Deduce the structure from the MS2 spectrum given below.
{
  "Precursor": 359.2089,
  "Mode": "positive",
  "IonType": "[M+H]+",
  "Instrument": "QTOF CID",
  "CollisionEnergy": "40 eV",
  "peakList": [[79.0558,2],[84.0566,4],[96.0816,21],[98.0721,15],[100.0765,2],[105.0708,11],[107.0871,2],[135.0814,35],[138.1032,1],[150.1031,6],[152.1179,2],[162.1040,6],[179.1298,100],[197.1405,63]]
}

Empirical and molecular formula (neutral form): C19H26N4O3
Top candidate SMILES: COc1ccc(C)cc1CC(=O)N1CCCC(O)(Cc2nncn2C)C1
